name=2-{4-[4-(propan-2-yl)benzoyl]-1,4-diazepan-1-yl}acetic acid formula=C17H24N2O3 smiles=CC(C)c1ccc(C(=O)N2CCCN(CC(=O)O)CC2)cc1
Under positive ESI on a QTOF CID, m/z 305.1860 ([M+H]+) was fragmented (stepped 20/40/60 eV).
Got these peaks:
91.055 26
104.062 4
113.108 4
117.070 4
119.086 9
147.081 100
204.139 7
305.187 25
CCS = 176.8
